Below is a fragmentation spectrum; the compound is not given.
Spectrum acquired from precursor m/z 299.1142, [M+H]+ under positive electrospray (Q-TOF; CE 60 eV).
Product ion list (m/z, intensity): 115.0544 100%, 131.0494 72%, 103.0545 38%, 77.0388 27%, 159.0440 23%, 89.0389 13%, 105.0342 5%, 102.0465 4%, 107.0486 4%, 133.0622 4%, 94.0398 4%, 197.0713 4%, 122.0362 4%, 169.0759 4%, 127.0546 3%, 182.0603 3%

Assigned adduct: [M+H]+. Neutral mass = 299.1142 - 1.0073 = 298.1069 Da.
36 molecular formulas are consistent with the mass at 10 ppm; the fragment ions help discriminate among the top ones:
C15H14N4O3 +1.1 ppm, 99%
C12H15FN4O4 -2.7 ppm, 95%
C10H15ClN8O +4.0 ppm, 97%
C9H15N8O2P +4.6 ppm, 99%
Parsimony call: C15H14N4O3 (+1.1 ppm, RDBE 11) beats C9H15N8O2P, which covers the fragments equally but needs more heteroatom kinds.
Fragment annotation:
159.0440 C10H7O2+, loss of C5H8N4O
131.0494 C9H7O+, loss of C6H8N4O2
115.0544 C9H7+, loss of C6H8N4O3
105.0342 C7H5O+, loss of C8H10N4O2
103.0545 C8H7+, loss of C7H8N4O3
89.0389 C7H5+, loss of C8H10N4O3
77.0388 C6H5+, loss of C9H10N4O3; phenyl
Fragmentation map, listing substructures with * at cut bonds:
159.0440 *C(=O)C1=Cc2ccccc2OC1
131.0494 *C1=Cc2ccccc2OC1
105.0342 *COc1ccccc1*
77.0388 *c1ccccc1*
Best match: N(C(=O)C1=Cc2ccccc2OC1)c1cnn(CC(N)=O)c1 [C15H14N4O3]
